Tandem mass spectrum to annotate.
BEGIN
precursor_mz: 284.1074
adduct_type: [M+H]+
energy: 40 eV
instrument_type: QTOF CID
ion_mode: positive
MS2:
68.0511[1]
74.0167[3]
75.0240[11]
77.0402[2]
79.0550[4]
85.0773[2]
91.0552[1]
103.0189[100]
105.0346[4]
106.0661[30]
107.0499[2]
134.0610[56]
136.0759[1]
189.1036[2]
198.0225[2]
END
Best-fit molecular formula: C12H17N3O3S. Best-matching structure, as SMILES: C1(N)CCN(S(=O)(=O)c2ccc(C(=O)NC)cc2)C1.
